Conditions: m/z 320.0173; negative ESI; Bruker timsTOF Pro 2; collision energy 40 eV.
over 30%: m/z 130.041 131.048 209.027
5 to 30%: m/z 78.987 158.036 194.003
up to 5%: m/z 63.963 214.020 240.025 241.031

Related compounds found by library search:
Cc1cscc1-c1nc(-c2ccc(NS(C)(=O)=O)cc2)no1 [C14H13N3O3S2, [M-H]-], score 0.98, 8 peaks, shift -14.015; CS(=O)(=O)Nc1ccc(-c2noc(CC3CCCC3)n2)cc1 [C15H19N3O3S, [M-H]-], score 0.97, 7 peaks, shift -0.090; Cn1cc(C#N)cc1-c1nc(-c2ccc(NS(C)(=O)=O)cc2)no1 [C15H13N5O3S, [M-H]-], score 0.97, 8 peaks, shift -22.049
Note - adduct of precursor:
[M-H]-
Which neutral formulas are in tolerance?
C13H11N3O3S2 (+1.2 ppm), C10H7ClF3N5O2 (+1.7 ppm), C15H12ClNO3S (+6.0 ppm), C16H5ClFN5 (+8.8 ppm); 82 CHNOPSFCl formulas within 10 ppm
Empirical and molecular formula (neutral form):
C13H11N3O3S2
Major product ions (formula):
158.036 C8H4N3O-, 130.041 C7H4N3-, 78.987 CH3O2S-
Functional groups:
aniline nitrogen; sulfonamide; benzene ring; thiophene
Canonical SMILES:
S(C)(=O)(=O)Nc1ccc(-c2noc(-c3ccsc3)n2)cc1
